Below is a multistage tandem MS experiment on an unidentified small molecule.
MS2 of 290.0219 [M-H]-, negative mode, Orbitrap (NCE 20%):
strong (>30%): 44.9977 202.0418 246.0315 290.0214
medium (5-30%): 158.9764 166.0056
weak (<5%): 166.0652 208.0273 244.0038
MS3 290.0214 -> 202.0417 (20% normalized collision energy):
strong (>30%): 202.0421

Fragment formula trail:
C14H9ClNO4- -(C2O4)-> C12H9ClN-
{"formula": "C14H10ClNO4", "name": "Lobenzarit", "smiles": "O=C(O)c1ccccc1Nc1cc(Cl)ccc1C(=O)O"}
